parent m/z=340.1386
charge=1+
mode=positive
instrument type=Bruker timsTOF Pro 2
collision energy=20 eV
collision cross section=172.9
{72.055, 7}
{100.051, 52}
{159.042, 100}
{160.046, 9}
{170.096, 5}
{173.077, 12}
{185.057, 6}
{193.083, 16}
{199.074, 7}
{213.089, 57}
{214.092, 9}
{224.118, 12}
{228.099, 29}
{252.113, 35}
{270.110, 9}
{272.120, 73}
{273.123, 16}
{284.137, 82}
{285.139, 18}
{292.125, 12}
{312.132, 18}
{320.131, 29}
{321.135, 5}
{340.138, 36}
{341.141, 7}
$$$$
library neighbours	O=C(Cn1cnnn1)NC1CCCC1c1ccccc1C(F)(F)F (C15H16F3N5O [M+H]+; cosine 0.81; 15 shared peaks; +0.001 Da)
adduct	[M+H]+
neutral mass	339.1307
formula	C15H16F3N5O
smiles	O=C(Cn1cnnn1)NCC1(c2cccc(C(F)(F)F)c2)CCC1
